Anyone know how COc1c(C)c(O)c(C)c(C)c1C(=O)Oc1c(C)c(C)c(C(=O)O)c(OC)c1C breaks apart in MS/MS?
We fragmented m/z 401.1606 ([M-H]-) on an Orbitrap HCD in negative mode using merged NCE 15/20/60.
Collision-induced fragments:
<mz>209.081 165.092 150.069</mz>
<intensity>100 25 48</intensity>
<ann>"C11H13O4-" "C10H13O2-" "C9H10O2-"</ann>
